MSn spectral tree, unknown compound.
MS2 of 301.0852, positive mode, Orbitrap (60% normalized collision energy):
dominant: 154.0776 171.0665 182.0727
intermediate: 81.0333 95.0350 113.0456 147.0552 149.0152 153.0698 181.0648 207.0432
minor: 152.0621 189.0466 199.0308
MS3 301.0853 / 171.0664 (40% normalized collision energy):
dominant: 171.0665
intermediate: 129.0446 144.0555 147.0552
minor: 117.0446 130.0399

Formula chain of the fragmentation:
C15H14ClN4O+, minus C6H7ClO gives C9H7N4+
1. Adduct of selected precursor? [M+H]+
2. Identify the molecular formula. C15H13ClN4O
3. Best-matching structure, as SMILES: Clc1ccccc1C1CC(c2ccco2)n2ncnc2N1
